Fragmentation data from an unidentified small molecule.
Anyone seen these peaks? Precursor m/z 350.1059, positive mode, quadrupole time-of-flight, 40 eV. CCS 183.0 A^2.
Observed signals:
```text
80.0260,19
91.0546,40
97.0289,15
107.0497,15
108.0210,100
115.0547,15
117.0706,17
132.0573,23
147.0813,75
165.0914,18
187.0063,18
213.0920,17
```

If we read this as [M+H]+, the neutral should be 350.1059 - 1.0073 = 349.0986 Da.
Taking C17H19NO5S from the 84 candidates at 10 ppm (+0.7 ppm error, RDBE 9).
Interpreting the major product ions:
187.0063 C7H7O4S+, loss of C10H13NO
147.0813 C10H11O+, loss of C7H9NO4S
132.0573 C9H8O+, loss of C8H12NO4S
117.0706 C9H9+, loss of C8H11NO5S
115.0547 C9H7+, loss of C8H13NO5S
108.0210 C6H4O2+, loss of C11H16NO3S
97.0289 C5H5O2+, loss of C12H15NO3S
91.0546 C7H7+, loss of C10H13NO5S
80.0260 C5H4O+, loss of C12H16NO4S
These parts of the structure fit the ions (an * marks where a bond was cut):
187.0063 *C(=O)c1ccc(CS(C)(=O)=O)o1
147.0813 *C1(c2ccc(OC)cc2)CC1
132.0573 *Oc1ccc(C2(*)CC2)cc1
117.0706 *c1ccc(C2(*)CC2)cc1
This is 5-(methanesulfonylmethyl)-N-[1-(4-methoxyphenyl)cyclopropyl]furan-2-carboxamide (C17H19NO5S): COc1ccc(C2(NC(=O)c3ccc(CS(C)(=O)=O)o3)CC2)cc1
